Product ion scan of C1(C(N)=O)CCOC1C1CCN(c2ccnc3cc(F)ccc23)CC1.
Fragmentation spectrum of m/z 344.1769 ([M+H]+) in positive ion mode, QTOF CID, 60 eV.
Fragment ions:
79.054/7 "C6H7+", 81.070/10 "C6H9+", 91.054/5 "C7H7+", 147.048/19 "C9H6FN+", 148.055/14 "C9H7FN+", 155.061/10 "C10H7N2+", 161.064/12, 162.062/12, 163.067/14 "C9H8FN2+", 174.060/18 "C10H7FN2+", 175.067/100 "C10H8FN2+", 187.067/12 "C11H8FN2+", 189.082/15 "C11H10FN2+", 201.082/7 "C12H10FN2+", 229.114/19 "C14H14FN2+", 259.124/4 "C15H16FN2O+".
Collision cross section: 181.3
